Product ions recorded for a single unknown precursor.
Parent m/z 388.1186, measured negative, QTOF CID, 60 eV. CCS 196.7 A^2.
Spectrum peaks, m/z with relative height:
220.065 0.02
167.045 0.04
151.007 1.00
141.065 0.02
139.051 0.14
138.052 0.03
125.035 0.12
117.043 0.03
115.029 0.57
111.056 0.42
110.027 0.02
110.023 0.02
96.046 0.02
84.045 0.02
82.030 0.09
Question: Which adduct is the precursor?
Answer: [M-H]-
Question: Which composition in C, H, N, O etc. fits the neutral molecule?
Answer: C18H20ClN5O3
Question: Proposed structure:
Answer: Clc1cc(C#N)ccc1N1CCN(C(=O)NC2CCC(=O)N(C)C2=O)CC1
